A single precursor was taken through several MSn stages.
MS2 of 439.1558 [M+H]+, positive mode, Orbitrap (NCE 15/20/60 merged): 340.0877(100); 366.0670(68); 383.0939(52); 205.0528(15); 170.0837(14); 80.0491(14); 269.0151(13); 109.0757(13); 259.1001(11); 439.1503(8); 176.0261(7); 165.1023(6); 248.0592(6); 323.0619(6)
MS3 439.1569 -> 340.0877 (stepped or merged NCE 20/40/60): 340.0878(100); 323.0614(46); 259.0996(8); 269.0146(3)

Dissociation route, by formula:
C20H28ClN4O3S+ -(C5H9NO)-> C15H19ClN3O2S+
Formula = C20H27ClN4O3S
Name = 1-{1-[5-(4-CHLOROPHENYL)-4-METHYL-1,1-DIOXIDO-3-ISOTHIAZOLYL]-4-PIPERIDINYL}-3-(2-METHYL-2-PROPANYL)UREA
Smiles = CC1=C(c2ccc(Cl)cc2)S(=O)(=O)N=C1N1CCC(NC(=O)NC(C)(C)C)CC1
